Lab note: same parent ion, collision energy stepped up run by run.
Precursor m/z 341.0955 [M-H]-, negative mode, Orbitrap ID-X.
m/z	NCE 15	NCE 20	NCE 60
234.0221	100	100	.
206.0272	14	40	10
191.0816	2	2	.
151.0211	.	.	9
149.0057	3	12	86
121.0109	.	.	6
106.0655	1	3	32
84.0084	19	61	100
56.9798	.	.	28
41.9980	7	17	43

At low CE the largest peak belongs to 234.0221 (C11H8NO3S-); by high CE, 84.0084 (C3H2NO2-) is largest.
1. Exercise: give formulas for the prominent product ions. 234.0221 C11H8NO3S-, 206.0272 C10H8NO2S-, 149.0057 C8H5OS-, 106.0655 C7H8N-, 84.0084 C3H2NO2-, 41.9980 CNO-
2. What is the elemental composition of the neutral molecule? C18H18N2O3S
3. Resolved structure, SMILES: c1cccc(NC(=O)NCC(O)c2ccc(-c3ccco3)s2)c1C
